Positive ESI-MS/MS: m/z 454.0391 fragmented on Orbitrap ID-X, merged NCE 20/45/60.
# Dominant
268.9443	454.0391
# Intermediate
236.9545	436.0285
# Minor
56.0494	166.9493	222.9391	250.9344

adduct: [M+H]+
neutral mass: 453.0324
precursor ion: C21H17BrN3O4+
fragments: 436.0285 C21H15BrN3O3+, 250.9344 C10H4BrO3+, 222.9391 C9H4BrO2+
neutral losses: H2O (water) to 436.0285
formula: C21H16BrN3O4
rdbe: 15
smiles: Cc1c(NC(=O)c2cc3cc(Br)ccc3oc2=O)c(=O)n(-c2ccccc2)n1C
name: 6-bromo-N-(1,5-dimethyl-3-oxo-2-phenyl-2,3-dihydro-1H-pyrazol-4-yl)-2-oxo-2H-chromene-3-carboxamide
